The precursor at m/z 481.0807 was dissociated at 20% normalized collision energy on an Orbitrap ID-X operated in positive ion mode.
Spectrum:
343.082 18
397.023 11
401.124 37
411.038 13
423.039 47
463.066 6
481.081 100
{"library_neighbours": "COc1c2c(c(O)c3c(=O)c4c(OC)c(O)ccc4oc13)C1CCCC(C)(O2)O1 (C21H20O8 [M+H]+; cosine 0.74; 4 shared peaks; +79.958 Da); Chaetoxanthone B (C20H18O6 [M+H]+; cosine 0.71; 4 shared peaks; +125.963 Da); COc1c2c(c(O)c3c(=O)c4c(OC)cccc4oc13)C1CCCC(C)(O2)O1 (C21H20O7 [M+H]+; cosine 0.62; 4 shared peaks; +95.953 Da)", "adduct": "[M+H]+", "candidate_formulas": "C33H17ClS (-1.1 ppm), C21H20O11S (+1.6 ppm), C19H18Cl2F4N4O2 (-1.8 ppm), C20H15F3N4O5S (+4.0 ppm), C15H20Cl2FN8O3P (-4.8 ppm); 255 CHNOPSFCl formulas within 5 ppm", "formula": "C21H20O11S", "groups": "phenol, methoxy, sulfate ester, benzene ring", "smiles": "COc1c2c(c(O)c3c(=O)c4c(OC)c(OS(=O)(=O)O)ccc4oc13)C1CCCC(C)(O2)O1"}
